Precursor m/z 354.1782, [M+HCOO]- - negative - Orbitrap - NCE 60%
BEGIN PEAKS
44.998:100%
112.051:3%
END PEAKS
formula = C14H23N5O3
groups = methoxy; urea; pyrrolidine
smiles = c1c(COC)nnn1C1CCN(C(=O)NC2CCOCC2)C1
